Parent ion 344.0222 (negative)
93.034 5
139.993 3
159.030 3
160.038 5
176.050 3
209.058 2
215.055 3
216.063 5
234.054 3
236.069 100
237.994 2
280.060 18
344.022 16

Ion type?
[M-H]-
What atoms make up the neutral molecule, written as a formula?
C14H10F3NO4S
Major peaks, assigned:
160.038 C7H5F3N-, 93.034 C6H5O-
Compound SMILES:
O=C(O)c1ccc(S(=O)(=O)Nc2cccc(C(F)(F)F)c2)cc1
MS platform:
Orbitrap ID-X
Energy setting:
NCE 45
